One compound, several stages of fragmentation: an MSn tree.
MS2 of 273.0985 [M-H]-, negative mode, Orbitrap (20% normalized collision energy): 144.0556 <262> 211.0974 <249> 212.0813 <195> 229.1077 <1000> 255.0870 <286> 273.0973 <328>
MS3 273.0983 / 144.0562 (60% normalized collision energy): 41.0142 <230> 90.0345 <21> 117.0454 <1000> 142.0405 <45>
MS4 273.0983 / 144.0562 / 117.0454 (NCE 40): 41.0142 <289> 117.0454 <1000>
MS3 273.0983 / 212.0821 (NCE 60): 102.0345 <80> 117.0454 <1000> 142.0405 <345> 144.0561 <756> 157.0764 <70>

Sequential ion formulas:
C13H13N4O3-, minus C5H7NO3 gives C8H6N3-, minus CHN gives C7H5N2-
C13H13N4O3-, minus CH3NO2 gives C12H10N3O-
Formula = C13H14N4O3
Smiles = NC(=O)CCC(Nc1ncnc2ccccc12)C(=O)O
